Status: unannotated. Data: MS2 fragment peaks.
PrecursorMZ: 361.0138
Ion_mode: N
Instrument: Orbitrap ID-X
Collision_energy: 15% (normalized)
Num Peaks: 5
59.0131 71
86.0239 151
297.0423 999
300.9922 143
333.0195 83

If [M-H]- is correct, the neutral compound is 361.0138 + 1.0073 = 362.0211 Da.
Mass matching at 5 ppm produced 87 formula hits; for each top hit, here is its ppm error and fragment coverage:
C10H7N10O2PS -0.3 ppm, 94%
C14H8FN4O5P -1.5 ppm, 100%
C15H8ClFN4O4 -2.0 ppm, 100%
C9H16Cl2N4O5S -2.1 ppm, 100%
C17H12Cl2N2O3 -3.9 ppm, 100%
Parsimony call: C17H12Cl2N2O3 (-3.9 ppm, RDBE 12) beats C14H8FN4O5P, which covers the fragments equally but needs more heteroatom kinds.
Observed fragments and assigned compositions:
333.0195 C16H11Cl2N2O2-, loss of carbon monoxide (CO)
300.9922 C15H7Cl2N2O-, loss of acetic acid (C2H4O2)
297.0423 C16H10ClN2O2-, loss of CHClO
86.0239 C3H4NO2-, loss of C14H7Cl2NO
59.0131 C2H3O2-, loss of C15H8Cl2N2O; acetate or sugar cross-ring ion
For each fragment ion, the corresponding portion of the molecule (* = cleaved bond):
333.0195 *Nc1ccc(Cl)cc1C(=NC(*)OC(C)=O)c1ccccc1Cl
300.9922 *C1N=C(c2ccccc2Cl)c2cc(Cl)ccc2NC1=O
59.0131 *OC(C)=O
The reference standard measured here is Lorazepam acetate, C17H12Cl2N2O3, c1(Cl)ccc2c(c1)C(c1ccccc1Cl)=NC(OC(C)=O)C(=O)N2.
What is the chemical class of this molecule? Benzodiazepines / 1,4-benzodiazepines
